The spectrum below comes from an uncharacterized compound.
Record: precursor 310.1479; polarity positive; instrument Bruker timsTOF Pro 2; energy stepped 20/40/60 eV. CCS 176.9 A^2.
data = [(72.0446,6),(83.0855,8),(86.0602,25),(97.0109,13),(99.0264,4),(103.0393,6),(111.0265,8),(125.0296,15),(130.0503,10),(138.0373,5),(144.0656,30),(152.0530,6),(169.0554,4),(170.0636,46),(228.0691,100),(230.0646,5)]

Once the [M+H]+ adduct is accounted for, M = 310.1479 - 1.0073 = 309.1406 Da.
Entry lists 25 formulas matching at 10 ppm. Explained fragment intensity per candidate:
C9H23N7OS2 +0.2 ppm, 79%
C16H23NO3S +2.5 ppm, 98%
C14H25F2NS2 +3.2 ppm, 64%
C11H24ClN5OS +5.2 ppm, 80%
C10H24N5O2PS +5.8 ppm, 84%
Selected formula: C16H23NO3S (error +2.5 ppm, RDBE 6).
Top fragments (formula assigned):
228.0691 C10H14NO3S+, loss of C6H10
170.0636 C8H12NOS+, loss of C8H12O2
144.0656 C6H10NO3+, loss of C10H14S
125.0296 C6H7NS+, loss of C10H17O3
86.0602 C4H8NO+, loss of C12H16O2S
Substructures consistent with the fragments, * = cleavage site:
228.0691 *OCC(=O)N1CCOC(c2cccs2)C1
170.0636 *N1CCOC(c2cccs2)C1
144.0656 *OCC(=O)N1CCOC(*)C1
86.0602 *C1CN(*)CCO1
In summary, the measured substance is O=C(COC1CCCCC1)N1CCOC(c2cccs2)C1, of composition C16H23NO3S.
Stereochemistry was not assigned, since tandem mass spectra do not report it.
